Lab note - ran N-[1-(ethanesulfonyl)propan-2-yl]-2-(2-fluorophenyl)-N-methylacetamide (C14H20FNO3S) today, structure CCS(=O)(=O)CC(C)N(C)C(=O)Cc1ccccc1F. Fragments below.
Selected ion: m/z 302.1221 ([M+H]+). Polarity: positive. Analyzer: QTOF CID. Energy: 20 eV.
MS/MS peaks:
{mz=109.0451, intensity=0.135, assignment=C7H6F+; mz=166.0901, intensity=1.000, assignment=C6H16NO2S+; mz=168.0863, intensity=0.053; mz=208.1137, intensity=0.038, assignment=C12H15FNO+; mz=302.1223, intensity=0.041, assignment=C14H21FNO3S+}
